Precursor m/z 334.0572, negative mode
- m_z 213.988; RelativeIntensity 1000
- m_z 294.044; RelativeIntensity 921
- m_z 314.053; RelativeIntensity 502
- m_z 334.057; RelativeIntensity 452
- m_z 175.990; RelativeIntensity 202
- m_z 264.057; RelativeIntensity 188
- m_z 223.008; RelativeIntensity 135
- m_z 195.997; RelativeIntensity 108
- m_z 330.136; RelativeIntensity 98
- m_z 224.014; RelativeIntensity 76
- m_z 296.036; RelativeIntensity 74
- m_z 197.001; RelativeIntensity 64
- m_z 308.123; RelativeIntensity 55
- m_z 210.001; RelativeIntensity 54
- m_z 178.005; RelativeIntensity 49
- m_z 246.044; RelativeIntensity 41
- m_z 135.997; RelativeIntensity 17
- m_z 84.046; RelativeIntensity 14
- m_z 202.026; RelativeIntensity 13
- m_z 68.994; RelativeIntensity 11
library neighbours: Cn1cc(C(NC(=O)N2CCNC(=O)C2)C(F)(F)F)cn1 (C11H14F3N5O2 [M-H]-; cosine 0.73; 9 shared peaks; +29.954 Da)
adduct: [M-H]-
formula: C13H13ClF3N3O2
neutral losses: FH (hydrogen fluoride) to 314.053
rdbe: 7
groups: lactam; urea; benzene ring; piperazine; trifluoromethyl; aryl chloride
smiles: O=C1CN(C(=O)NC(c2ccc(Cl)cc2)C(F)(F)F)CCN1
instrument: Bruker timsTOF Pro 2
collision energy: 20/40/60 eV combined
ccs: 180.3
